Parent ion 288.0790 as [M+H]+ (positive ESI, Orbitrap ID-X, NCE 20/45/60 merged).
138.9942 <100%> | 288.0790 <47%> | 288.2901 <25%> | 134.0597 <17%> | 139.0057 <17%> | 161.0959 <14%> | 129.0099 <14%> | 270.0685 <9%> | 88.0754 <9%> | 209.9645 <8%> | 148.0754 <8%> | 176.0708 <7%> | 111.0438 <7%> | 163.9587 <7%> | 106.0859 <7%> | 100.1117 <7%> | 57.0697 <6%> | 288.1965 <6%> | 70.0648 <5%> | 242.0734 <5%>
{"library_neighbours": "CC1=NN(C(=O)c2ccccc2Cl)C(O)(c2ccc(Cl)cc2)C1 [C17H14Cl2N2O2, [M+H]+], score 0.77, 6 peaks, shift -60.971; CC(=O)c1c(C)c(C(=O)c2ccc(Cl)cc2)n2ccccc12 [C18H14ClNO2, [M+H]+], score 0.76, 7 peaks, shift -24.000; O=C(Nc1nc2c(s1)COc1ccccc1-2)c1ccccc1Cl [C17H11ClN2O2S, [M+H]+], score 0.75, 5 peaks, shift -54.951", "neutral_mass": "287.0713", "candidate_formulas": "C11H11F2N3O4 (-0.1 ppm), C16H14ClNO2 (+1.5 ppm), C11H17ClF3NS (-1.8 ppm), C6H12ClF2N7O2 (+2.8 ppm), C12H12F3N3S (+4.6 ppm); 20 CHNOPSFCl formulas within 5 ppm", "formula": "C16H14ClNO2", "smiles": "CC(=CC(=O)c1ccc(Cl)cc1)Nc1cccc(O)c1", "name": "SMER18"}
